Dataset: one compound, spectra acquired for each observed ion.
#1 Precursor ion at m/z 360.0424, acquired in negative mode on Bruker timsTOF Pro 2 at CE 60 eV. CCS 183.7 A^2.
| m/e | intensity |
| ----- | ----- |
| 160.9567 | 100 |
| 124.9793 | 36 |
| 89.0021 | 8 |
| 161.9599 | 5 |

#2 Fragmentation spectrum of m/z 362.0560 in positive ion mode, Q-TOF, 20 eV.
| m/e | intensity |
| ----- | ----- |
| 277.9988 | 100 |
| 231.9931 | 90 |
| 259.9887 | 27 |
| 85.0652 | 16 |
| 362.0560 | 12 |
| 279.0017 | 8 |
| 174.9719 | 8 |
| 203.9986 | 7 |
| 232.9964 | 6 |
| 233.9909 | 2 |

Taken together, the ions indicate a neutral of 361.0497 from 360.0424 as [M-H]-, 361.0487 from 362.0560 as [M+H]+.
- Chemical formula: C15H17Cl2NO5
- Key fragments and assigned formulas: from the [M-H]- precursor, 160.9567 C6H3Cl2O-, 124.9793 C6H2ClO-, 89.0021 C6HO-
- Structure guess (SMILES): O=C(O)CN(C(=O)COc1ccc(Cl)cc1Cl)C1CCOCC1
